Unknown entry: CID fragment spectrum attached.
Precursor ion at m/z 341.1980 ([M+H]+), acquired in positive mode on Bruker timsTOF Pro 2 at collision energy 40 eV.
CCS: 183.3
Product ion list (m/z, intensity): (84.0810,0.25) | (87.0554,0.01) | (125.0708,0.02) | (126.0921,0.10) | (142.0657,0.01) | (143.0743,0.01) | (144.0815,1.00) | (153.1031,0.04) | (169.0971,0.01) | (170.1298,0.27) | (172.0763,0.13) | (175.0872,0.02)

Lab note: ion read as [M+H]+, so M = 341.1980 - 1.0073 = 340.1907 Da.
37 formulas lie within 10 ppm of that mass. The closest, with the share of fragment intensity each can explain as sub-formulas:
C16H25FN4O3 -1.0 ppm, 100%
C19H24N4O2 +2.3 ppm, 100%
C9H22F2N10O2 +3.5 ppm, 100%
C12H21FN10O +6.9 ppm, 100%
Fragment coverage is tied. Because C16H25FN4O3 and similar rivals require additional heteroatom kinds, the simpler C19H24N4O2 is chosen (+2.3 ppm; RDBE 10).
With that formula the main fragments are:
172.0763 C11H10NO+, loss of C8H15N3O
170.1298 C8H16N3O+, loss of C11H9NO
153.1031 C8H13N2O+, loss of C11H12N2O
144.0815 C10H10N+, loss of C9H15N3O2
126.0921 C7H12NO+, loss of C12H13N3O
84.0810 C5H10N+, loss of C14H15N3O2; tetrahydropyridinium (piperidine type)
Identified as Cc1ccc2c(CC(=O)N3CCC(N4CCNC4=O)CC3)c[nH]c2c1 (molecular formula C19H24N4O2).
